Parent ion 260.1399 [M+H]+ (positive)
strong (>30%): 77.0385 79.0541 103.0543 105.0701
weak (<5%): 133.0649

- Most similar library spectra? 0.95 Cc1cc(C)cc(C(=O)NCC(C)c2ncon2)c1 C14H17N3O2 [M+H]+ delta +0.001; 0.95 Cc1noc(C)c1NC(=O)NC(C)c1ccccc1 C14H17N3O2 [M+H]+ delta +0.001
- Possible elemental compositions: C7H17N9S (-0.5 ppm), C14H17N3O2 (+2.1 ppm), C13H22ClNO2 (-5.0 ppm), C9H18ClN7 (+5.4 ppm), C7H14FN9O (+8.1 ppm); 12 CHNOPSFCl formulas within 10 ppm
- Which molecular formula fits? C14H17N3O2
- Parent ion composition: C14H18N3O2+
- Assign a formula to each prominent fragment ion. 133.0649 C9H9O+, 105.0701 C8H9+, 103.0543 C8H7+, 77.0385 C6H5+
- Please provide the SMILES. Cc1cc(C)cc(C(=O)N(C)CCc2ncon2)c1
- Instrument: Bruker timsTOF Pro 2
- Energy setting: 60 eV
- CCS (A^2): 160.5
